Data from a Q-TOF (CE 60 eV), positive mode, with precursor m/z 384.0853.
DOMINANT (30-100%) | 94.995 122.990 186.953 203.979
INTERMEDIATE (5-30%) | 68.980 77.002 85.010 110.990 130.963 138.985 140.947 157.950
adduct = [M+H]+
formula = C16H18FN3O3S2
smiles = Cc1cc(S(N)(=O)=O)sc1C(=O)N1CCN(c2ccccc2F)CC1
name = 5-[4-(2-fluorophenyl)piperazine-1-carbonyl]-4-methylthiophene-2-sulfonamide
